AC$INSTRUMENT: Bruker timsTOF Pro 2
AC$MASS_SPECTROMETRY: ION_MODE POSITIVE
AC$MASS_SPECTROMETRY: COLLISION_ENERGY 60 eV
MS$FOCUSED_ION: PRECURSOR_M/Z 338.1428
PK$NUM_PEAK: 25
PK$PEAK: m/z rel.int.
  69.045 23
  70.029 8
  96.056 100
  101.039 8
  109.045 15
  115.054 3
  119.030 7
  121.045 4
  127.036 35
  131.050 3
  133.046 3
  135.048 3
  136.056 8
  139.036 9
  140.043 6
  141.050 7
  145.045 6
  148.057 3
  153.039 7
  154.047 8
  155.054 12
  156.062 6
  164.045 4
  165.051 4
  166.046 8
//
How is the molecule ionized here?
[M+H]+
exact_mass_neutral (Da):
337.1350
Ion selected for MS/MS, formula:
C15H18F2N5O2+
Assigned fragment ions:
155.054 C8H7F2N+, 127.036 C7H5F2+, 109.045 C7H6F+, 96.056 C4H6N3+, 69.045 C3H5N2+
Which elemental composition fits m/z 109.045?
C7H6F+
Which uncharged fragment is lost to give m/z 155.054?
C7H11N4O2
What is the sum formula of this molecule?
C15H17F2N5O2
What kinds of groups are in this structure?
urea, benzene ring, morpholine, aryl fluoride
Propose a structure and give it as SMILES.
C1COC(c2ccc(F)c(F)c2)CN1C(=O)NCc1ncn(C)n1
Name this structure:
2-(3,4-difluorophenyl)-N-[(1-methyl-1H-1,2,4-triazol-3-yl)methyl]morpholine-4-carboxamide
